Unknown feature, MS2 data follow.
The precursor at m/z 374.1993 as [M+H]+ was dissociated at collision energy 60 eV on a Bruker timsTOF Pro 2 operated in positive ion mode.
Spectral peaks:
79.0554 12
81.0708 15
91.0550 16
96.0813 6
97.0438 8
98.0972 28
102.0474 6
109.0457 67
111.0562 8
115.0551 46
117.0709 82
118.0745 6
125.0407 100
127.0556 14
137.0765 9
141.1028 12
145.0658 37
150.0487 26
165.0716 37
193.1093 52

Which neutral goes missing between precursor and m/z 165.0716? C9H15N5O. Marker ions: 109.0457 = fluorobenzyl. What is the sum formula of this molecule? C19H24FN5O2. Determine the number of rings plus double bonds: 10. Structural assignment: C1COc2c(F)cccc2C(NC(=O)N2CCCC(Cn3ccnn3)C2)C1. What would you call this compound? N-(9-fluoro-2,3,4,5-tetrahydro-1-benzoxepin-5-yl)-3-[(1H-1,2,3-triazol-1-yl)methyl]piperidine-1-carboxamide.
